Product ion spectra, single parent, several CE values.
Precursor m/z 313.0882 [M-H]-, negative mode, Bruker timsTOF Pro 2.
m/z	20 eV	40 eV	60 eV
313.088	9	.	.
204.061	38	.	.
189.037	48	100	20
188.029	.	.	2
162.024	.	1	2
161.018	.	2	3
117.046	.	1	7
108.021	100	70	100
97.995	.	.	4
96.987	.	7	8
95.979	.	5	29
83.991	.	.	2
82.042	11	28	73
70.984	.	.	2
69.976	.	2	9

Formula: C14H14N6OS
Smiles: CSc1cnn(-c2ccccc2)c1NC(=O)Nc1cc[nH]n1
